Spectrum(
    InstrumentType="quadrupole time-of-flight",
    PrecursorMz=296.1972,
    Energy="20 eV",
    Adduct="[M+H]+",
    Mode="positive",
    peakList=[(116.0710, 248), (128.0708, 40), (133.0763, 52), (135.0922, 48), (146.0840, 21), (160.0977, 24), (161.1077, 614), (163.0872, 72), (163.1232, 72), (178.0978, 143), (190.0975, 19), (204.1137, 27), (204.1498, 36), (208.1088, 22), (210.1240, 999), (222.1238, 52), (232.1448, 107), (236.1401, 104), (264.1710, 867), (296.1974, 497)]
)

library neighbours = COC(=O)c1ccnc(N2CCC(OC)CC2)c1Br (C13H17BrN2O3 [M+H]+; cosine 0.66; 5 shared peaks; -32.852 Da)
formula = C15H25N3O3
neutral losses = CH4O (methanol) to 264.1710
groups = amide; methoxy; pyrazole
smiles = CCN(CC(OC)OC)C(=O)c1c(C2CCC2)cnn1C
